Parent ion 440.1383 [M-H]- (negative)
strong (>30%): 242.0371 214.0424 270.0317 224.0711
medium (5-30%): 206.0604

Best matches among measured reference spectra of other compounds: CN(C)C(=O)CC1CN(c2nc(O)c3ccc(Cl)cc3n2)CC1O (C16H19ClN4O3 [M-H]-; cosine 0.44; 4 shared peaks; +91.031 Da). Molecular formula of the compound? C23H24ClN3O4. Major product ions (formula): 242.0371 C14H9ClNO-; 214.0424 C13H9ClN-; 206.0604 C14H8NO-. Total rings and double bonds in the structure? 13. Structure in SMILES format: O=C1C(=O)N(CCCN2CCOCC2)C(c2cccnc2)C1=C(O)c1ccc(Cl)cc1. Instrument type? Orbitrap ID-X. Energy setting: NCE 60%.
